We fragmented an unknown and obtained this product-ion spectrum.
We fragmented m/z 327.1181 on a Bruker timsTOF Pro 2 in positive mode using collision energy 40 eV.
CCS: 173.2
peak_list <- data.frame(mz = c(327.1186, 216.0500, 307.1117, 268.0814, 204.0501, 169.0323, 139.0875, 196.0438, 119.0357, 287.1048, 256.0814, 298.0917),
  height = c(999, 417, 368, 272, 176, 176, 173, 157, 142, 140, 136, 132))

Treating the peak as [M+H]+ leaves a neutral of 327.1181 - 1.0073 = 326.1108 Da.
Candidate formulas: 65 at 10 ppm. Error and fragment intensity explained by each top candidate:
C8H19FN8OS2 +0.3 ppm, 72%
C12H20F2N2O4S -1.1 ppm, 64%
C13H13F3N6O +1.6 ppm, 79%
C16H12F2N6 +5.1 ppm, 64%
Preferred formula C13H13F3N6O -- +1.6 ppm, RDBE 9, strongest fragment support.
Which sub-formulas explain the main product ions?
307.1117 C13H13F2N6O+, loss of hydrogen fluoride (FH)
268.0814 C11H9F3N5+, loss of C2H5NO
216.0500 C7H5F3N5+, loss of C6H9NO
204.0501 C6H5F3N5+, loss of C7H9NO
169.0323 C6H3F2N4+, loss of C7H11FN2O
139.0875 C7H11N2O+, loss of C6H3F3N4
119.0357 C5H3N4+, loss of C8H11F3N2O
Observed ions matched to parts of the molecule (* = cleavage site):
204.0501 *N(*)c1nc(C(F)(F)F)nc2[nH]cnc12
139.0875 *N1CCC2(CNC(=O)C2)C1
119.0357 *c1nc(*)c2nc[nH]c2n1
Structure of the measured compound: 7-[2-(trifluoromethyl)-9H-purin-6-yl]-2,7-diazaspiro[4.4]nonan-3-one, C13H13F3N6O, C(F)(F)(F)c1nc(N2CCC3(CNC(=O)C3)C2)c2nc[nH]c2n1.
